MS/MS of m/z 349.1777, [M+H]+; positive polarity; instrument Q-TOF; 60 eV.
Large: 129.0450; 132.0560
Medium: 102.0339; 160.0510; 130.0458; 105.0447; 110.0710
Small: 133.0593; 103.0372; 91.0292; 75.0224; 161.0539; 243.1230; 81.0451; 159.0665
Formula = C19H20N6O
Rdbe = 13
Groups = amide, benzene ring, piperidine
Smiles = c1nc2ccccc2nc1C(=O)N1CCC(N(C)c2cccnn2)CC1
